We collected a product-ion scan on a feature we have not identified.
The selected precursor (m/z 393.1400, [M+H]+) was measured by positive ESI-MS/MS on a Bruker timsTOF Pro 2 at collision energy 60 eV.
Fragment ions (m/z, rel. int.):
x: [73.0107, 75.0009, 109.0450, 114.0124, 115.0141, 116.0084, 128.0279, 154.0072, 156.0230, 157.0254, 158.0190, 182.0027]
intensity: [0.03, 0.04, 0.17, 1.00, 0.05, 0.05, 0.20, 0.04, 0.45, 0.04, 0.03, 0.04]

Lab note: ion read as [M+H]+, so M = 393.1400 - 1.0073 = 392.1327 Da.
How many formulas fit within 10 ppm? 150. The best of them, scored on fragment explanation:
C18H19ClF2N6 -0.1 ppm, 98%
C15H22F2N4O4S -0.7 ppm, 100%
C16H26FN2O4PS -2.0 ppm, 100%
C18H21FN4O3S +2.3 ppm, 100%
C17H26ClFN2O3S -2.4 ppm, 100%
C15H22F2N4O4S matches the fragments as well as C18H21FN4O3S; still, the formula is C18H21FN4O3S (+2.3 ppm, RDBE 10).
Explaining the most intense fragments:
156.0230 C5H6N3OS+, loss of C13H16FNO2
154.0072 C5H4N3OS+, loss of C13H18FNO2
128.0279 C4H6N3S+, loss of C14H16FNO3
114.0124 C3H4N3S+, loss of C15H18FNO3
109.0450 C7H6F+, loss of C11H16N4O3S; fluorobenzyl
These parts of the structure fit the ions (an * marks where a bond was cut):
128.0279 *CCc1nnc(N*)s1
114.0124 *Cc1nnc(N*)s1
Solution: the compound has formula C18H21FN4O3S and SMILES COC(=O)CCc1nnc(NC(=O)NC2(c3ccc(F)cc3)CCCC2)s1.
